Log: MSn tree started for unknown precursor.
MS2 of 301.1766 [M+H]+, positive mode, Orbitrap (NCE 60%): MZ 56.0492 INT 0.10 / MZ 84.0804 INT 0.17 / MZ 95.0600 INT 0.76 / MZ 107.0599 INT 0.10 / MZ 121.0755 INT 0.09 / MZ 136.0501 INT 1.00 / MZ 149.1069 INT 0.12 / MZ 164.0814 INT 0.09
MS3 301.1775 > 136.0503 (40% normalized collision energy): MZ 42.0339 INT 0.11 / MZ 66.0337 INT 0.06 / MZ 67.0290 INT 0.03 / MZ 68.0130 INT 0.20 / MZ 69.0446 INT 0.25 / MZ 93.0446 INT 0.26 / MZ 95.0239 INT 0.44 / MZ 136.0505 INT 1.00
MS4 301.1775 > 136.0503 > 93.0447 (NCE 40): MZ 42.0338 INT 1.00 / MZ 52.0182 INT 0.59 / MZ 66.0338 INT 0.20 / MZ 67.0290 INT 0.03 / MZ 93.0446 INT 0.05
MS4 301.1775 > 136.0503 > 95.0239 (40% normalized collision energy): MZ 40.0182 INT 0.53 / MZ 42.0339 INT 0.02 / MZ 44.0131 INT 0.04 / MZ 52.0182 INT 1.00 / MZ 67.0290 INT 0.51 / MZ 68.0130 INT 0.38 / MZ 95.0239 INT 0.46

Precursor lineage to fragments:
C15H21N6O+ -(C9H15N3)-> C6H6N3O+ -(CHNO)-> C5H5N2+
C15H21N6O+ -(C9H15N3)-> C6H6N3O+ -(C2H3N)-> C4H3N2O+
Composition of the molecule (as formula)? C15H20N6O. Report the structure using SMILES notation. Cc1nccc(NC(=O)N2CCC(c3cnn(C)c3)CC2)n1.
